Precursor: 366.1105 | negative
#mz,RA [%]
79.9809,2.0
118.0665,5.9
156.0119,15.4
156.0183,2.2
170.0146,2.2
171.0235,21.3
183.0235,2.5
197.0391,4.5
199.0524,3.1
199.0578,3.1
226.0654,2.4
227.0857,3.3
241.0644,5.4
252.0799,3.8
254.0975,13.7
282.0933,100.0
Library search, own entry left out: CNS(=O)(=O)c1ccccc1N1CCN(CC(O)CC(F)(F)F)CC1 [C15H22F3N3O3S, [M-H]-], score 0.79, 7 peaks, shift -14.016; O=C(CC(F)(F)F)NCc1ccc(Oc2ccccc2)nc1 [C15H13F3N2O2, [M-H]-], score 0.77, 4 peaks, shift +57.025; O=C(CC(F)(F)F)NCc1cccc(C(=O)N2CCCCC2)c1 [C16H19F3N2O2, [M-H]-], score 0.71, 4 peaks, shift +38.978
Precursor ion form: [M-H]-
Which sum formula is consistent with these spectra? C14H20F3N3O3S
Fragment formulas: 171.0235 C6H7N2O2S-, 156.0119 C6H6NO2S-, 118.0665 C8H8N-
How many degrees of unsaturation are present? 5
Connectivity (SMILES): NS(=O)(=O)c1ccccc1N1CCN(CC(O)CC(F)(F)F)CC1
Which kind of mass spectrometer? Bruker timsTOF Pro 2
Energy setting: 40 eV
Collision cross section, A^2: 179.7
